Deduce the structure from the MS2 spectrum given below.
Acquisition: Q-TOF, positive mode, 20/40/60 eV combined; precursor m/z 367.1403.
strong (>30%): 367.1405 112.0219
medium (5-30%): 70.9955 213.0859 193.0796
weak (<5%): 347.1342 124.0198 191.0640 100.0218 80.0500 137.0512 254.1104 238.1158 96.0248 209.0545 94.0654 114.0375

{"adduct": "[M+H]+", "neutral_mass": "366.1326", "precursor_ion": "C17H21F2N4OS+", "fragments": "347.1342 C17H20FN4OS+; 213.0859 C10H14FN2S+; 193.0796 C10H13N2S+; 124.0198 C6H3FNO+; 112.0219 C5H6NS+", "neutral_losses": "FH (hydrogen fluoride) to 347.1342", "formula": "C17H20F2N4OS", "rdbe": "9", "groups": "amide; tertiary amine; pyridine; pyrrolidine; thiazole; aryl fluoride", "smiles": "Cc1nc(CN2CC(F)CC2CN(C)C(=O)c2ccncc2F)cs1"}
